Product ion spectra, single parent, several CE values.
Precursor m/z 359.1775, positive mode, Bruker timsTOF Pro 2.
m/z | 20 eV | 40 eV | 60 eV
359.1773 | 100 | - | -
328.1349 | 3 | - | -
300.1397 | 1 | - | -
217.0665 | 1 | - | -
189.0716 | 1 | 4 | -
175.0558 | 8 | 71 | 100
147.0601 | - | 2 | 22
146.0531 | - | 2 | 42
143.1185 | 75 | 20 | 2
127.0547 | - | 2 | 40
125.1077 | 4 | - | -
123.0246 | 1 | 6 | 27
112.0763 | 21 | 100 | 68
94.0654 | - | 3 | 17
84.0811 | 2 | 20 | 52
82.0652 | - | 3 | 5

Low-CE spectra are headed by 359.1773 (C20H24FN2O3+); high-CE spectra are headed by 175.0558 (C11H8FO+).
Determine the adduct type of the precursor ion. [M+H]+. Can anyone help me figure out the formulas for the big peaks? 175.0558 C11H8FO+, 147.0601 C10H8F+, 146.0531 C10H7F+, 143.1185 C7H15N2O+, 127.0547 C10H7+, 112.0763 C6H10NO+, 94.0654 C6H8N+, 84.0811 C5H10N+. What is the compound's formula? C20H23FN2O3. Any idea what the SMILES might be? CNC(=O)C1CCN(C(=O)CCc2ccc(-c3ccccc3F)o2)CC1. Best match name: 1-{3-[5-(2-fluorophenyl)furan-2-yl]propanoyl}-N-methylpiperidine-4-carboxamide.
